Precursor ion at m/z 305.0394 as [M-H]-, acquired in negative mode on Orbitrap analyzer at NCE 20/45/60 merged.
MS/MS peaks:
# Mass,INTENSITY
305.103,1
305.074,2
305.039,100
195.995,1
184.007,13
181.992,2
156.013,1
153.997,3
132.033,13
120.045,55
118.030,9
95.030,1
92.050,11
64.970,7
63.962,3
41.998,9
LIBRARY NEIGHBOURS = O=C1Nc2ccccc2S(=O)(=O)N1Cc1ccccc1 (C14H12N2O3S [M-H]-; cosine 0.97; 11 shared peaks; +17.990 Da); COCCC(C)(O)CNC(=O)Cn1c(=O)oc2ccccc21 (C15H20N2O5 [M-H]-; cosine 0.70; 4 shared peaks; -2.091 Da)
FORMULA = C14H11FN2O3S
FRAGMENTS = 184.007 C7H6NO3S-; 132.033 C7H4N2O-; 120.045 C7H6NO-
SMILES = O=C1Nc2ccccc2S(=O)(=O)N1Cc1ccc(F)cc1
